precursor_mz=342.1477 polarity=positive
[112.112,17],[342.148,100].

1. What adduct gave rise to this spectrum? [M+H]+
2. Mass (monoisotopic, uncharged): 341.1409
3. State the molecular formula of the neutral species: C15H23N3O4S
4. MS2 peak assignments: 112.112 C7H14N+
5. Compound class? Benzenoids > Benzene and substituted derivatives > Benzenesulfonamides
6. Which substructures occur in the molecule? amide; methoxy; tertiary amine; sulfonamide; benzene ring; pyrrolidine
7. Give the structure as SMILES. CCN1CCCC1CNC(=O)c1cc(S(N)(=O)=O)ccc1OC
8. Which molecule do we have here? Levosulpiride
9. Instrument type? Orbitrap ID-X
10. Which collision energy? NCE 20
